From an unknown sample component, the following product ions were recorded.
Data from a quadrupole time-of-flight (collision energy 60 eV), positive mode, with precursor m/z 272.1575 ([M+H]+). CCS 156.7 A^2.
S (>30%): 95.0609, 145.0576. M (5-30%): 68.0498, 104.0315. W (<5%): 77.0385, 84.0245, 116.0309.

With [M+H]+ as the ion type, we get M = 272.1575 - 1.0073 = 271.1502.
Mass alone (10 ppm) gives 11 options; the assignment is C13H19F2N3O, error +2.2 ppm, RDBE 5.
Diagnostic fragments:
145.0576 C6H7F2N2+, loss of C7H13NO
95.0609 C5H7N2+, loss of C8H13F2NO
68.0498 C4H6N+, loss of C9H14F2N2O
Observed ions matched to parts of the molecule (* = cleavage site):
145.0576 *Cc1cn(C)nc1C(F)F
95.0609 *Cc1cn(C)nc1*
We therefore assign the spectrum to Cn1cc(CNC2CC3OCCCC23)c(C(F)F)n1, a compound of formula C13H19F2N3O.
